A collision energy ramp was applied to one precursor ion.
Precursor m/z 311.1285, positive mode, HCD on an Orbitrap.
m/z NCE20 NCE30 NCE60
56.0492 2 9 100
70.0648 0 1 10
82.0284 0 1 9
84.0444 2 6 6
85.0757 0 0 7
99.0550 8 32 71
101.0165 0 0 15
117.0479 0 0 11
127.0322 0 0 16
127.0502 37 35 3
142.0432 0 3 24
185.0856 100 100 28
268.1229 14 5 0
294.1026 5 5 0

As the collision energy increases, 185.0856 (C7H13N4S+) gives way to 56.0492 (C3H6N+) as the dominant ion.
- Which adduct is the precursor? [M+H]+
- Elemental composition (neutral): C12H18N6O2S
- Structure, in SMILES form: Cc1nsc(N2CCN(C(=O)C3(NC(N)=O)CC3)CC2)n1
